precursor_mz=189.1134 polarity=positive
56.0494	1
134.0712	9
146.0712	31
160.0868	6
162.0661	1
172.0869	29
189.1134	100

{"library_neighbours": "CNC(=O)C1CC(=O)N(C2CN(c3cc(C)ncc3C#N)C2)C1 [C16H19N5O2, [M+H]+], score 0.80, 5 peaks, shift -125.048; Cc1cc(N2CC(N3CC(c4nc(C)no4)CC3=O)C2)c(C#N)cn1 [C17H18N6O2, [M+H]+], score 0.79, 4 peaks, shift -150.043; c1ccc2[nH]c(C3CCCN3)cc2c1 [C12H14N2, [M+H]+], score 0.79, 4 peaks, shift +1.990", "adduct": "[M+H]+", "neutral_mass": "188.1062", "candidate_formulas": "C10H12N4 (-0.4 ppm)", "formula": "C10H12N4", "precursor_ion": "C10H13N4+", "fragments": "172.0869 C10H10N3+, 160.0868 C9H10N3+, 146.0712 C8H8N3+, 134.0712 C7H8N3+", "neutral_losses": "H3N (ammonia) to 172.0869", "groups": "primary amine, benzene ring, imidazole", "smiles": "NC1CN(c2nc3ccccc3[nH]2)C1", "instrument": "Orbitrap ID-X", "collision_energy": "NCE 20"}
